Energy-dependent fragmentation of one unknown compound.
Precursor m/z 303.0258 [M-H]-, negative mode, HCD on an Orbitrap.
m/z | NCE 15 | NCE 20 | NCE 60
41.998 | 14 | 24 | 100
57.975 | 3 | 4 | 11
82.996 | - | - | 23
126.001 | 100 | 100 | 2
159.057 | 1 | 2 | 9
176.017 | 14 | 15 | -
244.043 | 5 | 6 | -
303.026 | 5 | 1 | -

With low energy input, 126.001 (C5H4NOS-) is the prominent product ion; with high energy input, 41.998 (CNO-) is.
Main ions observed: 176.017 C9H6NOS-, 126.001 C5H4NOS-, 82.996 C4H3S-, 57.975 CNS-, 41.998 CNO-
Proposed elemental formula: C14H12N2O2S2
Proposed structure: CC(=O)c1cccc(NC(=S)NC(=O)c2cccs2)c1
What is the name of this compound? N-[(3-acetylphenyl)carbamothioyl]thiophene-2-carboxamide
